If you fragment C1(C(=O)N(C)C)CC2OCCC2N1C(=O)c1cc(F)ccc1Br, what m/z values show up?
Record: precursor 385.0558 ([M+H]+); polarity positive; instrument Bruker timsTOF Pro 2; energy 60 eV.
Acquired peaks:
strong (>30%): 172.940 [C6H3BrF+] 200.935 [C7H3BrFO+]
medium (5-30%): 94.022 [C6H3F+]
CCS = 171.3
